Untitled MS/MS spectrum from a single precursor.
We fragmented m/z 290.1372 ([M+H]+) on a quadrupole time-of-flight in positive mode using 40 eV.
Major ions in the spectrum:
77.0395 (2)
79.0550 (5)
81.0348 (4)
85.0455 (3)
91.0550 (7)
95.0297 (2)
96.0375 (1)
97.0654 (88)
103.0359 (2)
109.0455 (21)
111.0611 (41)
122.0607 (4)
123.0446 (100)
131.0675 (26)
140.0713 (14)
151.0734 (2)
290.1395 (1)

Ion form [M+H]+; neutral M computed as 290.1372 - 1.0073 = 289.1299.
Formula: C14H18F3NO2, +3.3 ppm, RDBE 5 (one of 25 candidates at 10 ppm).
Reading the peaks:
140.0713 C7H10NO2+, loss of C7H9F3
131.0675 C7H9F2+, loss of C7H10FNO2
123.0446 C7H7O2+, loss of C7H12F3N
97.0654 C6H9O+, loss of C8H10F3NO
Pretty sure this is 2,5-dimethyl-N-[3-(trifluoromethyl)cyclohexyl]furan-3-carboxamide, C14H18F3NO2, SMILES Cc1cc(C(=O)NC2CCCC(C(F)(F)F)C2)c(C)o1.
